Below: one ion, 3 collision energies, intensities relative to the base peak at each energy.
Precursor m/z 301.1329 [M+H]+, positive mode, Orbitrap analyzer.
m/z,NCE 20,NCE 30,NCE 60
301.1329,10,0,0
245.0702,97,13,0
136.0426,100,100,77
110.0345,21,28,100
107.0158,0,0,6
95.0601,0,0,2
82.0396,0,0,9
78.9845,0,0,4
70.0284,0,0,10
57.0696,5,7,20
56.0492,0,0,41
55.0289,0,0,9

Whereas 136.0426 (C4H10NO2S+) is the most intense fragment under gentle conditions, 110.0345 (C4H4N3O+) prevails under harsh ones.
FORMULA	C12H20N4O3S
SMILES	O=S1(=O)CCN(C(=O)Nc2cnn(C(C)(C)C)c2)CC1
